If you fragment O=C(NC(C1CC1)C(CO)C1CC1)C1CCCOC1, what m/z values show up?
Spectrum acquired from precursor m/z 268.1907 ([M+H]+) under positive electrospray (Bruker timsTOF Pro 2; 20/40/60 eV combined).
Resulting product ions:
mz,intensity
70.0661,5
77.0396,36
79.0550,26
85.0656,21
88.0766,8
91.0549,20
93.0706,40
95.0863,9
98.0974,6
113.0607,46
121.1019,10
126.1281,6
130.0871,81
138.1283,16
139.1125,4
156.1390,15
182.1183,17
200.1284,7
250.1812,9
268.1913,100
Collision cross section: 161.7
